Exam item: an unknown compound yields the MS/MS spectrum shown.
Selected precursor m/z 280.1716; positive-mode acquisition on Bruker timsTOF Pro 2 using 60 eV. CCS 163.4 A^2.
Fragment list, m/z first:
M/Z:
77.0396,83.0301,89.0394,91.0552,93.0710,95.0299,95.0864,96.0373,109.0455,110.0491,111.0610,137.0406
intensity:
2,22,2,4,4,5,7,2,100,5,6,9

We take [M+H]+, so the intact neutral weighs 280.1716 - 1.0073 = 279.1643 Da.
11 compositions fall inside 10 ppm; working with C16H22FNO2 (+3.1 ppm; RDBE 6).
Interpreting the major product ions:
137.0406 C8H6FO+, loss of C8H17NO
111.0610 C7H8F+, loss of C9H15NO2
109.0455 C7H6F+, loss of C9H17NO2; fluorobenzyl
95.0864 C7H11+, loss of C9H12FNO2
95.0299 C6H4F+, loss of C10H19NO2
Which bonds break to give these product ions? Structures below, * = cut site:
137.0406 *C(=O)c1cc(F)ccc1C
111.0610 *c1cc(F)ccc1C
109.0455 *c1cc(F)ccc1C
95.0864 *CC1CCC(*)CC1
The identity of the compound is COCC1CCC(NC(=O)c2cc(F)ccc2C)CC1, formula C16H22FNO2.
